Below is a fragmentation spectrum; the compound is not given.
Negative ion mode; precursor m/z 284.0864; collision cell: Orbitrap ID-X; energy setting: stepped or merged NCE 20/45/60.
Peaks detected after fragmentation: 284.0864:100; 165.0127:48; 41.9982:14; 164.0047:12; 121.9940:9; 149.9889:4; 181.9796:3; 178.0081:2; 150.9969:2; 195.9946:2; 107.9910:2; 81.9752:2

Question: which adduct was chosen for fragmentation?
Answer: [M-H]-
Question: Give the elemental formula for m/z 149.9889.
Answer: C6H2N2OS-
Question: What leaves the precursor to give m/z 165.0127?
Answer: C8H9N
Question: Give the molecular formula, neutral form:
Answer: C15H15N3OS
Question: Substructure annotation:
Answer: secondary amine, benzene ring, thiophene, pyrimidine
Question: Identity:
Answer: 2-{[(1-phenylethyl)amino]methyl}-3H,4H-thieno[3,2-d]pyrimidin-4-one
Question: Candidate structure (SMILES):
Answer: CC(NCc1nc(=O)c2sccc2[nH]1)c1ccccc1
